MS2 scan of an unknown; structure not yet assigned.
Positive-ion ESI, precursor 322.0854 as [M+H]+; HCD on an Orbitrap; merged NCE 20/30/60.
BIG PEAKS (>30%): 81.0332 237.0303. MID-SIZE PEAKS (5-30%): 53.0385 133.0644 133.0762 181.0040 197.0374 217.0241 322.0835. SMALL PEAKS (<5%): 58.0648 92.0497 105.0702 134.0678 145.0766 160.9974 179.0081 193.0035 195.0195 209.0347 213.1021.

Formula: C14H15N3O4S
Smiles: CN1c2ccccc2N(CC(=O)NCc2ccco2)S1(=O)=O
